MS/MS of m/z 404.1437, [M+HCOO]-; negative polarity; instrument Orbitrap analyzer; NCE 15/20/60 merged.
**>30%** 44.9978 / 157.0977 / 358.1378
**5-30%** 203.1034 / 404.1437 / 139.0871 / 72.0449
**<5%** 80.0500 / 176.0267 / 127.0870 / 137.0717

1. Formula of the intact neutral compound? C16H20F3N3O3
2. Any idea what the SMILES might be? CNC(=O)CC1CN(C(=O)NCc2cccc(C(F)(F)F)c2)CC1O
